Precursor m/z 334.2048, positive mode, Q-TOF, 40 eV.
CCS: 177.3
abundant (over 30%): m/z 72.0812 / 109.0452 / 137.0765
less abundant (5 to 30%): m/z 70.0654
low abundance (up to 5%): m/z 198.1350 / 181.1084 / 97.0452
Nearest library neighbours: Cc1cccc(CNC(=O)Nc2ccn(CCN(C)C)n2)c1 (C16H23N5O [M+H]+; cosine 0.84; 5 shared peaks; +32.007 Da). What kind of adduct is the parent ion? [M+H]+. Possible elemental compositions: C16H31NO4S (+0.4 ppm), C9H26ClF2N9 (+2.2 ppm), C17H24FN5O (+3.1 ppm), C17H27N5S (-3.6 ppm), C16H28FNO5 (+7.1 ppm); 17 CHNOPSFCl formulas within 10 ppm. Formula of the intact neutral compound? C17H24FN5O. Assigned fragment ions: 137.0765 C9H10F+, 109.0452 C7H6F+, 72.0812 C4H10N+, 70.0654 C4H8N+. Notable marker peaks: 109.0452 = fluorobenzyl. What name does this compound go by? 3-{1-[2-(dimethylamino)ethyl]-1H-pyrazol-3-yl}-1-[2-(3-fluorophenyl)propan-2-yl]urea. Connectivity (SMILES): CN(C)CCn1ccc(NC(=O)NC(C)(C)c2cccc(F)c2)n1.
